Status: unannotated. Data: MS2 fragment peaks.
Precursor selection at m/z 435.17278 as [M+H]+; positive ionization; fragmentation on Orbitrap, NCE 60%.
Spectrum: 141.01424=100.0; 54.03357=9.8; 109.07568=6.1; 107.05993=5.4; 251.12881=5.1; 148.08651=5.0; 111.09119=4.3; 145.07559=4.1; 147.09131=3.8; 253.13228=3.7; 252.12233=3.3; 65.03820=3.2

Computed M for [M+H]+: 435.17278 - 1.0073 = 434.1655
For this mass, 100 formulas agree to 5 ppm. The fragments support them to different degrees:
C19H27N6O2PS +0.3 ppm, 100%
C15H24F2N8O3S -1.2 ppm, 100%
C18H23FN8O2S +1.5 ppm, 100%
C17H22N8O6 -1.7 ppm, 100%
C23H20F2N6O -2.7 ppm, 100%
Tie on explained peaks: C23H20F2N6O vs C17H22N8O6. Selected C23H20F2N6O at -2.7 ppm, RDBE 16.
Product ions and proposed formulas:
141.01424 C7H3F2O+, loss of C16H18N6
111.09119 C6H11N2+, loss of C17H10F2N4O
109.07568 C6H9N2+, loss of C17H12F2N4O
107.05993 C6H7N2+, loss of C17H14F2N4O
Candidate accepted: Cc1nn(-c2ccc(Nc3ccc(NC(=O)c4c(F)cccc4F)cc3)nn2)c(C)c1C, C23H20F2N6O.
